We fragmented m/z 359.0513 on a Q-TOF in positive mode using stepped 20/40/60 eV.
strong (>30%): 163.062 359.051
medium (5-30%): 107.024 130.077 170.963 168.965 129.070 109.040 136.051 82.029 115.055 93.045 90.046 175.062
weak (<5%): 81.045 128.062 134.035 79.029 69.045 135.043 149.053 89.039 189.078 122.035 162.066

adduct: [M+H]+
precursor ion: C16H16BrN4O+
fragments: 175.062 C8H7N4O+; 168.965 C7H6Br+; 163.062 C7H7N4O+; 136.051 C6H6N3O+; 130.077 C10H10+; 129.070 C10H9+; 115.055 C9H7+; 90.046 C7H6+
formula: C16H15BrN4O
rdbe: 11
smiles: Cc1noc2ncnc(N3CC(Cc4ccccc4Br)C3)c12
